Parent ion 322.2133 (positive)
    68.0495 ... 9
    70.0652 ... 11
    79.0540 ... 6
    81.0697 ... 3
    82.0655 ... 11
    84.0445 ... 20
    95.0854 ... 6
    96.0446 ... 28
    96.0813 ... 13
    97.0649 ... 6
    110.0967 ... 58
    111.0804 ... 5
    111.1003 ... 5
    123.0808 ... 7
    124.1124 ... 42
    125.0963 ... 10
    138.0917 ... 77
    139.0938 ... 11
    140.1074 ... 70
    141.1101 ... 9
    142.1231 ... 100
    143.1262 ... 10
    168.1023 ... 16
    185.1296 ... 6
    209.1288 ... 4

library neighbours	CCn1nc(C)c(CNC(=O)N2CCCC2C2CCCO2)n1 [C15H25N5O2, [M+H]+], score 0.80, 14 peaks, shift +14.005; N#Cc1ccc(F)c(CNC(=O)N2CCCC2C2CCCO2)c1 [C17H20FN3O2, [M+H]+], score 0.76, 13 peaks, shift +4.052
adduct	[M+H]+
formula	C17H27N3O3
fragments	142.1231 C8H16NO+, 140.1074 C8H14NO+, 138.0917 C8H12NO+, 124.1124 C8H14N+, 110.0967 C7H12N+
diagnostic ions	70.0652 = pyrrolinium (proline/pyrrolidine immonium)
groups	lactam; urea; pyrrolidine
smiles	CC1CC1N1CC(NC(=O)N2CCCC2C2CCCO2)CC1=O
instrument	Bruker timsTOF Pro 2
collision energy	40 eV
ccs	182.4
